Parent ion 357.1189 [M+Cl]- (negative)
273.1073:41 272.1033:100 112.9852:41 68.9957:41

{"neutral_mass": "322.1493", "formula": "C17H20F2N2O2", "smiles": "NC(=O)c1cccc2c1CCCN2C(=O)C1CCC(F)(F)CC1", "instrument": "Orbitrap ID-X", "collision_energy": "stepped or merged NCE 15/20/60"}
